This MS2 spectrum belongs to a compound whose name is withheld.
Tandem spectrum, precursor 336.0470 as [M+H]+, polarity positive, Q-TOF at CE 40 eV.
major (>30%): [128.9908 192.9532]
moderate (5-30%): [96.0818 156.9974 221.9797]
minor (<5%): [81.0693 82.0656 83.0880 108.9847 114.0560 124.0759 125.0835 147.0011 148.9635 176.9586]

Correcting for [M+H]+, the parent compound comes out at 336.0470 - 1.0073 = 335.0397 Da.
Of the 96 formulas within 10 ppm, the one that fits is C13H15ClFNO4S (+0.9 ppm, RDBE 6).
Proposed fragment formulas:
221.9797 C7H6ClFNO2S+, loss of C6H10O2
192.9532 C6H3ClFO2S+, loss of C7H13NO2
128.9908 C6H3ClF+, loss of C7H13NO4S
114.0560 C5H8NO2+, loss of C8H8ClFO2S
96.0818 C6H10N+, loss of C7H6ClFO4S
The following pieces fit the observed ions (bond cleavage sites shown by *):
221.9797 *CN(*)S(=O)(=O)c1cc(F)cc(Cl)c1
192.9532 *S(=O)(=O)c1cc(F)cc(Cl)c1
128.9908 *c1cc(F)cc(Cl)c1
114.0560 *C1C(C(=O)O)CCN1*
Final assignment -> 1-(3-chloro-5-fluorobenzenesulfonyl)-2-ethylpyrrolidine-3-carboxylic acid, C13H15ClFNO4S, CCC1C(C(=O)O)CCN1S(=O)(=O)c1cc(F)cc(Cl)c1
